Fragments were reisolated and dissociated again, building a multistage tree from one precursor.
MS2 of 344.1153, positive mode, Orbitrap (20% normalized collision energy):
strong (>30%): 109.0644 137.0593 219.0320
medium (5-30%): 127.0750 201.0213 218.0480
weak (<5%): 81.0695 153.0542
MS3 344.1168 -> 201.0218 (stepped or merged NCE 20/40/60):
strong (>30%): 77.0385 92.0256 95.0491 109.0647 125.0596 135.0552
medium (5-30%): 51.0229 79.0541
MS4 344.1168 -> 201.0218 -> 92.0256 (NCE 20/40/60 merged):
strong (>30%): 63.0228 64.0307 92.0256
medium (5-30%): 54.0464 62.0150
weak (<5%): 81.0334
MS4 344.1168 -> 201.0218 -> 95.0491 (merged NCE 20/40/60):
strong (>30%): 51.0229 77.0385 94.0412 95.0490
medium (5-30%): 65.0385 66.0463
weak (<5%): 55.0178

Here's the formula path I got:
C15H22NO6S+ -(C7H13NO2)-> C8H9O4S+ -(C2H5O3S)-> C6H4O+
C15H22NO6S+ -(C7H13NO2)-> C8H9O4S+ -(C2H2O3S)-> C6H7O+
Adduct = [M+H]+
Formula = C15H21NO6S
Smiles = COc1ccc(OC)c(S(=O)(=O)NC2(CC(=O)O)CCCC2)c1
